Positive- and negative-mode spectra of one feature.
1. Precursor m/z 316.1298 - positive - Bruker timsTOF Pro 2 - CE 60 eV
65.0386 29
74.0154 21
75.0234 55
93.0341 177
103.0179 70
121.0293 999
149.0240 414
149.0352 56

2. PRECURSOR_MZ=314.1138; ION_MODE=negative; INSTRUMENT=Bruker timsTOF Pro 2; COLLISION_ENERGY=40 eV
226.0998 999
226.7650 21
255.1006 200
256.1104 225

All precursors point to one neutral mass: 315.1225 from 316.1298 as [M+H]+; 315.1211 from 314.1138 as [M-H]-.
FORMULA	C16H17N3O4
FRAGMENTS	from the [M+H]+ precursor, 149.0352 C7H5N2O2+; 149.0240 C8H5O3+; 121.0293 C7H5O2+; 103.0179 C7H3O+; 93.0341 C6H5O+
SMILES	Cc1noc(C2CCN(C(=O)c3cccc(C(=O)O)c3)CC2)n1
